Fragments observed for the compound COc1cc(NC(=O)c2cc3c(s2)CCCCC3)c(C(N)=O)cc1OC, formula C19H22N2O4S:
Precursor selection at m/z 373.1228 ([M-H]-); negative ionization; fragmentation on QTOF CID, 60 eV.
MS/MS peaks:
mz,intensity,formula
94.0305,6,
117.0452,3,C7H5N2-
119.0260,11,
120.0088,7,
122.0246,6,
146.0114,2,
147.0207,23,
148.0050,7,
151.0592,77,C9H11S-
163.0152,100,
191.0107,35,
205.0246,4,C9H5N2O4-
206.0321,3,C9H6N2O4-
272.0755,22,C15H14NO2S-
297.0717,40,C16H13N2O2S-
299.0858,2,C16H15N2O2S-
300.0706,17,C16H14NO3S-
311.0873,3,C17H15N2O2S-
325.0638,4,C17H13N2O3S-
339.0807,4,C18H15N2O3S-
CCS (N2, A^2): 198.6
